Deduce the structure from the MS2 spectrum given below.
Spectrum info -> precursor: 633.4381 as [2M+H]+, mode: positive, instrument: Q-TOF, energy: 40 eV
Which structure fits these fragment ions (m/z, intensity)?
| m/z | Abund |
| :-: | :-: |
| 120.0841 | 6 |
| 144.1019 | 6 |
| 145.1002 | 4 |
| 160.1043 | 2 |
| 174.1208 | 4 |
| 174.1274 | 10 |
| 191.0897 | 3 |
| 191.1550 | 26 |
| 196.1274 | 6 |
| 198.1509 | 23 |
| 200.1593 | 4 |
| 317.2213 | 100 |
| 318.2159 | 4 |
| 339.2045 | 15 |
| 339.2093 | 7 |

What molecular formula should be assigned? C19H28N2O2. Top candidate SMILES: C1(CC)CN(C)c2ccccc2CN1C(=O)C1CCC(O)CC1.
